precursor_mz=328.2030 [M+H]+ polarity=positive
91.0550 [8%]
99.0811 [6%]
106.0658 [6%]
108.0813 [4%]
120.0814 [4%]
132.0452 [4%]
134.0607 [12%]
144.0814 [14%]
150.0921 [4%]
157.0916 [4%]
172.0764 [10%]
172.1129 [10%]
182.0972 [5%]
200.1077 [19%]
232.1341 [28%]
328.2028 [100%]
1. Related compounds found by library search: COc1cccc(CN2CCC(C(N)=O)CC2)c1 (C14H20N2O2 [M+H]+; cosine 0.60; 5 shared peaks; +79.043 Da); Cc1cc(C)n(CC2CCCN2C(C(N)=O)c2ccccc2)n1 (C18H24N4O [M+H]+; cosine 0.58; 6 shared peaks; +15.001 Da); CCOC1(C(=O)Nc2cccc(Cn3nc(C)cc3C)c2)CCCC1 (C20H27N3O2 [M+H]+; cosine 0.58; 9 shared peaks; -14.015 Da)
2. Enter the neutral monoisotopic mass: 327.1947
3. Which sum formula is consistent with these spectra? C19H25N3O2
4. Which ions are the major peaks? 232.1341 C14H18NO2+; 200.1077 C13H14NO+; 172.1129 C12H14N+; 144.0814 C10H10N+; 134.0607 C8H8NO+
5. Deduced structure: COCC1(C(=O)Nc2cccc(Cn3nc(C)cc3C)c2)CCC1
6. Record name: N-{3-[(3,5-dimethyl-1H-pyrazol-1-yl)methyl]phenyl}-1-(methoxymethyl)cyclobutane-1-carboxamide
7. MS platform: Bruker timsTOF Pro 2
8. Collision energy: stepped 20/40/60 eV
9. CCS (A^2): 178.5
